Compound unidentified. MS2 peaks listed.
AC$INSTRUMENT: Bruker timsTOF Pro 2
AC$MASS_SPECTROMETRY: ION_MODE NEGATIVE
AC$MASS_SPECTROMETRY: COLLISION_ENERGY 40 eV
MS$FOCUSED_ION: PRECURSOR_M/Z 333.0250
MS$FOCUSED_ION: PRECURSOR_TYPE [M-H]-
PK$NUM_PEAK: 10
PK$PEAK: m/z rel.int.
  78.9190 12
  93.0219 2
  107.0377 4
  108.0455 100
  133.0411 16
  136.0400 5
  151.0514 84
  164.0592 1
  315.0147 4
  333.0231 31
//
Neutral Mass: 334.0317
Precursor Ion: C15H14BrN2O2-
Fragments: 315.0147 C15H12BrN2O-; 151.0514 C7H7N2O2-; 136.0400 C7H6NO2-; 133.0411 C7H5N2O-; 108.0455 C6H6NO-; 107.0377 C6H5NO-; 78.9190 Br-
Neutral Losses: H2O (water) to 315.0147
Diagnostic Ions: 78.9190 = bromide
Formula: C15H15BrN2O2
Rdbe: 9
Groups: amide; benzene ring; pyridine; aryl bromide
Smiles: Cc1cc(=O)c(C(=O)NCc2ccc(Br)cc2C)c[nH]1
